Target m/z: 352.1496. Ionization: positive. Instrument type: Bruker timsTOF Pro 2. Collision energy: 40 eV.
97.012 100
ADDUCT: [M+H]+
FORMULA: C17H22FN3O2S
SMILES: Cc1noc(C)c1CC(=O)NCC1CC(F)CN1Cc1cccs1
